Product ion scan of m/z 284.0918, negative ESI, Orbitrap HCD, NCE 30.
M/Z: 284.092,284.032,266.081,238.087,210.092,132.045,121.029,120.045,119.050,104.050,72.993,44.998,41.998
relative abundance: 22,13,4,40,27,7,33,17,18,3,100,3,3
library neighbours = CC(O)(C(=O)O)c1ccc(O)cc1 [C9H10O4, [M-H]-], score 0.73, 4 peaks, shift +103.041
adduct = [M-H]-
neutral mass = 285.1001
candidate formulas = C10H16N5O3P (0.0 ppm), C11H16ClN5O2 (-0.6 ppm), C16H15NO4 (-3.6 ppm); 18 CHNOPSFCl formulas within 5 ppm
formula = C16H15NO4
fragments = 266.081 C16H12NO3-; 238.087 C15H12NO2-; 210.092 C14H12NO-; 132.045 C8H6NO-; 120.045 C7H6NO-; 119.050 C8H7O-; 104.050 C7H6N-; 72.993 C2HO3-
diagnostic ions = 41.998 = cyanate
smiles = O=C(NC(c1ccccc1)C(O)C(=O)O)c1ccccc1
